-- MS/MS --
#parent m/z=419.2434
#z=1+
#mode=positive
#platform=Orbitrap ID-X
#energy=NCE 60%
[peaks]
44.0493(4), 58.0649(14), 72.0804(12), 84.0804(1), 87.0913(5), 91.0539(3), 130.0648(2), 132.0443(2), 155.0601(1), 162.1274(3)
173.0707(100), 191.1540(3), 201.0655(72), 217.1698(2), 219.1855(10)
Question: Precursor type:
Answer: [M+H]+
Question: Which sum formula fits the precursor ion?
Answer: C25H31N4O2+
Question: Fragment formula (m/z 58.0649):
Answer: C3H8N+
Question: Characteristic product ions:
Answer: 91.0539 = benzyl/tropylium
Question: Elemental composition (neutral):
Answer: C25H30N4O2
Question: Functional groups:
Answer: amide; tertiary amine; benzene ring; pyrimidine
Question: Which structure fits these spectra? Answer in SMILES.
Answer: O=C(CCc1nc2ccccc2c(=O)[nH]1)N1CCCN(CCCc2ccccc2)CC1
